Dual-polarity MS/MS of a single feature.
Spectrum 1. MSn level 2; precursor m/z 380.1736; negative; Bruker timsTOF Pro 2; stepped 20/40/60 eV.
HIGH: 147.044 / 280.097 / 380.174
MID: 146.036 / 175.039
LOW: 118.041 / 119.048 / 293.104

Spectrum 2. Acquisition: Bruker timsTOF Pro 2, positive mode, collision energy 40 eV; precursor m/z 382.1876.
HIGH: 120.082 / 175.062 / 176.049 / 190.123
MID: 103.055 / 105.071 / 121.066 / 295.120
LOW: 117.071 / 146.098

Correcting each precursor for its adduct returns 381.1809 from 380.1736 as [M-H]-; 381.1803 from 382.1876 as [M+H]+.
Question: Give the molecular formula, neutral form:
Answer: C20H23N5O3
Question: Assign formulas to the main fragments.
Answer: from the [M-H]- precursor, 293.104 C16H13N4O2-, 146.036 C7H4N3O-
Question: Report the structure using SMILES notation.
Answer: N(C(=O)c1cnc2c(cnn2C)c1O)C(CN1CCOCC1)c1ccccc1
